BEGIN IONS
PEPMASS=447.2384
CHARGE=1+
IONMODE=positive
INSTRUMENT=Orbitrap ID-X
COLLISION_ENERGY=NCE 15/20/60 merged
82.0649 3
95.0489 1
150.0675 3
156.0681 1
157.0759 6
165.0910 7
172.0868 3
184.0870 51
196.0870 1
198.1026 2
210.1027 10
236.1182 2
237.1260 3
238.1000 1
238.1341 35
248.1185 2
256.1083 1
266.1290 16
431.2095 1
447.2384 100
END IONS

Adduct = [M+H]+
Formula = C26H30N4O3
Smiles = COc1ccc(CCNC(=O)C2CCN(c3ccc(-c4ccccc4)nn3)CC2)cc1OC
